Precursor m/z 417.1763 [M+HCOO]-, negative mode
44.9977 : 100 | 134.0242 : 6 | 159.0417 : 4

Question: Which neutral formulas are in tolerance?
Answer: C21H31Cl2F (-1.6 ppm), C17H23F3N4O2 (+2.1 ppm), C15H20N10O2 (+2.8 ppm), C16H34Cl2N2OS (+3.2 ppm), C15H28N6OS2 (+4.0 ppm); 36 CHNOPSFCl formulas within 5 ppm
Question: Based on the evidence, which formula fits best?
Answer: C17H23F3N4O2
Question: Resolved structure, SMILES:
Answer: NC(=O)NCC1CCCN(C(=O)NCCc2ccccc2C(F)(F)F)C1
Question: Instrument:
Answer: Orbitrap ID-X
Question: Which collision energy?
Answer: 60% (normalized)
